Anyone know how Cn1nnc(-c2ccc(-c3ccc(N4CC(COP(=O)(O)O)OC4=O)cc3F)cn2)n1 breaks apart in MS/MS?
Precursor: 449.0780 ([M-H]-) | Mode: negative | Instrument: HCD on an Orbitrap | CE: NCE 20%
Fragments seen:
Tall (>30%) | 377.080
Medium (5-30%) | 405.087, 96.969, 78.958, 322.051
Short (<5%) | 348.054
